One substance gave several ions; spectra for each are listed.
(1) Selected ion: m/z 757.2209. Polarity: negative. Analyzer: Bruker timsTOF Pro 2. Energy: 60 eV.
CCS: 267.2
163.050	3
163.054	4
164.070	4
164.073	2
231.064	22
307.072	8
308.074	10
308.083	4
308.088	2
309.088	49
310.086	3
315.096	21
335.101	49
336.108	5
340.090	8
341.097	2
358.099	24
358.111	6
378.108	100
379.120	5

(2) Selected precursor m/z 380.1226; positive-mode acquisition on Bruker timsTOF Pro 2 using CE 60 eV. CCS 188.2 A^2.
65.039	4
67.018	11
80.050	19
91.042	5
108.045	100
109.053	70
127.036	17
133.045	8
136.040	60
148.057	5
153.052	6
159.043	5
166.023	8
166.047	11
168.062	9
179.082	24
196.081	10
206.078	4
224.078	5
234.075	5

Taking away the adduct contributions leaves 379.1141 from 757.2209 as [2M-H]-, 379.1153 from 380.1226 as [M+H]+.
Q: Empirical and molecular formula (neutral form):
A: C18H16F3N3O3
Q: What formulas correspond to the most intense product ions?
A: from the [2M-H]- precursor, 378.108 C18H15F3N3O3-; 335.101 C17H14F3N2O2-
Q: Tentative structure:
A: Cc1cc(C(=O)N2CCNC(=O)C2c2ccc(C(F)(F)F)cc2)cc(O)n1
Q: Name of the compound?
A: 4-(2-hydroxy-6-methylpyridine-4-carbonyl)-3-[4-(trifluoromethyl)phenyl]piperazin-2-one
